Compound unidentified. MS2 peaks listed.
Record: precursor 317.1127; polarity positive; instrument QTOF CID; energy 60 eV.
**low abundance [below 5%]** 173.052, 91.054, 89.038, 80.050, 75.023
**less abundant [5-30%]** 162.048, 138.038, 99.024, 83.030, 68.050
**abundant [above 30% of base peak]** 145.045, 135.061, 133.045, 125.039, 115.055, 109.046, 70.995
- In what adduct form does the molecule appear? [M+H]+
- Exact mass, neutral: 316.1046
- Which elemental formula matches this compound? C17H17FN2OS
- how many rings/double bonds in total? 10
- Structural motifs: amide, benzene ring, thiazole, aryl fluoride
- Proposed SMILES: O=C(NCc1csc(C2CC2)n1)C1CC1c1cccc(F)c1
